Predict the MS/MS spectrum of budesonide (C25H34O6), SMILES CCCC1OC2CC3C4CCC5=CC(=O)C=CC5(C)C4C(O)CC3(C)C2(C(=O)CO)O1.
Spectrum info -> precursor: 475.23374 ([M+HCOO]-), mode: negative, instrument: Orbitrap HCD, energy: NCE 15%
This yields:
strong (>30%): 44.99780
medium (5-30%): 339.15888 357.16925 475.23206
